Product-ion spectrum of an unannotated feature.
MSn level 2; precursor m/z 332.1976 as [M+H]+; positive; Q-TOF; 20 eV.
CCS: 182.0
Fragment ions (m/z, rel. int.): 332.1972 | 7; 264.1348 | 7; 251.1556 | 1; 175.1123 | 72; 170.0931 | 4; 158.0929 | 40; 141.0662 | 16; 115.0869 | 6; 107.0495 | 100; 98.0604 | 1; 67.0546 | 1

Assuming [M+H]+, what neutral mass results? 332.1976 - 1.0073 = 331.1903 Da.
10 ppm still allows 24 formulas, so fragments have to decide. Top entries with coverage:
C11H25N9OS +0.1 ppm, 100%
C18H25N3O3 +2.2 ppm, 99%
C12H26N7O2P +5.3 ppm, 99%
C11H22FN9O2 +6.9 ppm, 99%
Parsimony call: C18H25N3O3 (+2.2 ppm, RDBE 8) beats C11H25N9OS, which covers the fragments equally but needs more heteroatom kinds.
Proposed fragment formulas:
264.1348 C13H18N3O3+, loss of C5H8
175.1123 C12H15O+, loss of C6H11N3O2
170.0931 C7H12N3O2+, loss of C11H14O
158.0929 C6H12N3O2+, loss of C12H14O
141.0662 C6H9N2O2+, loss of C12H17NO
115.0869 C5H11N2O+, loss of C13H15NO2
107.0495 C7H7O+, loss of C11H19N3O2
Fragment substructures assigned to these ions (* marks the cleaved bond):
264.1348 *Oc1ccccc1CNC(=O)N1CCC(C(N)=O)C1
175.1123 *Cc1ccccc1OC1CCCC1
170.0931 *CNC(=O)N1CCC(C(N)=O)C1
158.0929 *NC(=O)N1CCC(C(N)=O)C1
Identification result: N1-{[2-(cyclopentyloxy)phenyl]methyl}pyrrolidine-1,3-dicarboxamide (C18H25N3O3) with SMILES NC(=O)C1CCN(C(=O)NCc2ccccc2OC2CCCC2)C1.
